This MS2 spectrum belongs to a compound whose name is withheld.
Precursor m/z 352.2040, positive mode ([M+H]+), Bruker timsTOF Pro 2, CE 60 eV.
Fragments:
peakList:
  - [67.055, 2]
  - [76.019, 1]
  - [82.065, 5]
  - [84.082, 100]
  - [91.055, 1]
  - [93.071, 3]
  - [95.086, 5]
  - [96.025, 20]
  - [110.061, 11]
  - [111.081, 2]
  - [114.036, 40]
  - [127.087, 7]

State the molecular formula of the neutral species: C18H26FN3O3
functional_groups: urea, pyridine, piperidine, aryl fluoride
Connectivity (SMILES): CCC1CC(NC(=O)N2CCC(Oc3ncccc3F)CC2)CCO1
